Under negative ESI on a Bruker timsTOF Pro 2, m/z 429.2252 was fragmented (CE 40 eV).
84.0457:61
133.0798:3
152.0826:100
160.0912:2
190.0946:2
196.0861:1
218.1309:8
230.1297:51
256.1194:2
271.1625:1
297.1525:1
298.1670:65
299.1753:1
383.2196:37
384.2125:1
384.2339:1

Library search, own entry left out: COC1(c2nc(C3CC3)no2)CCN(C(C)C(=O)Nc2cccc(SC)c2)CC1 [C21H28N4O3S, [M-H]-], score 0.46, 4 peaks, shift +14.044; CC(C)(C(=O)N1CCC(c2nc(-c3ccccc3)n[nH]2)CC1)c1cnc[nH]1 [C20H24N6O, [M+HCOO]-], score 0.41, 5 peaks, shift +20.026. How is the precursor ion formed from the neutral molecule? [M+HCOO]-. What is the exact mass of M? 384.2274. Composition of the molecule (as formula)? C20H28N6O2. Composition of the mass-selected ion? C21H29N6O4-. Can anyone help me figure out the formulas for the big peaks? 298.1670 C16H20N5O-, 152.0826 C7H10N3O-, 84.0457 C4H6NO-. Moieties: amide, pyrrolidine, imidazole, pyrazole. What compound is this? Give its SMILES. CCc1nn(C)cc1C(=O)N1CC(CNC(=O)C2CC2)C(c2cncn2C)C1.
